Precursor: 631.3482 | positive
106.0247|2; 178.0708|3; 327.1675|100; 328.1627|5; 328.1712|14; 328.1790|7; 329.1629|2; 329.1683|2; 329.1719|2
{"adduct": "[2M+Na]+", "formula": "C17H24N2O3", "precursor_ion": "C34H48N4NaO6+", "fragments": "327.1675 C17H24N2NaO3+", "instrument": "Bruker timsTOF Pro 2", "collision_energy": "20/40/60 eV combined", "ccs": "263.0"}
